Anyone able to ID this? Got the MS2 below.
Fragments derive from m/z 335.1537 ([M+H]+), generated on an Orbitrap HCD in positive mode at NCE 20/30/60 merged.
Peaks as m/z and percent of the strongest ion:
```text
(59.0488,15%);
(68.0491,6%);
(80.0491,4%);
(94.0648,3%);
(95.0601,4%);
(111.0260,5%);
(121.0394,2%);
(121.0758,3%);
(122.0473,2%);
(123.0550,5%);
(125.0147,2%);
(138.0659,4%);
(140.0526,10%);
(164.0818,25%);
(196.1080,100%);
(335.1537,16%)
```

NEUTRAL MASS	334.1463
PRECURSOR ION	C16H23N4O2S+
FORMULA	C16H22N4O2S
RDBE	8
GROUPS	methoxy, urea, thiophene, pyrazole
SMILES	COCCn1nc(C)c(NC(=O)N2CCc3sccc3C2)c1C
